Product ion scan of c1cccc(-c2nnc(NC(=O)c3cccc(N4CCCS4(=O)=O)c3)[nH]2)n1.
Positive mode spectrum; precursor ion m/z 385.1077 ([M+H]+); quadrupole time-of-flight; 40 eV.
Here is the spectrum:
104.050; 93 "C7H6N+",
132.045; 167 "C8H6NO+",
196.043; 151 "C9H10NO2S+",
224.038; 1000 "C10H10NO3S+",
275.104; 176 "C15H11N6+",
293.115; 227 "C15H13N6O+",
367.098; 156 "C17H15N6O2S+",
385.108; 88 "C17H17N6O3S+"
CCS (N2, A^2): 194.7
